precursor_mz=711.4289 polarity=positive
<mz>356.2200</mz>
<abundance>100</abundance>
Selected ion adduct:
[2M+H]+
Monoisotopic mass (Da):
355.2121
Deduce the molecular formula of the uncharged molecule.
C18H25N7O
Write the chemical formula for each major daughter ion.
356.2200 C18H26N7O+
Which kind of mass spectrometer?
Bruker timsTOF Pro 2
Which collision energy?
40 eV
CCS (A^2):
272.3
